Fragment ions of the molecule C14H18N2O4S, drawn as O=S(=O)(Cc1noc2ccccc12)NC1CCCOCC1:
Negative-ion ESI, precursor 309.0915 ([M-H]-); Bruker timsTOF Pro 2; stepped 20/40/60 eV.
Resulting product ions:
245.130	100
125.072	93
118.031	43
309.092	36
107.062	21
123.056	11
261.125	10
106.042	7
119.050	6
134.038	6
95.062	6
187.113	4
CCS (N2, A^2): 168.2
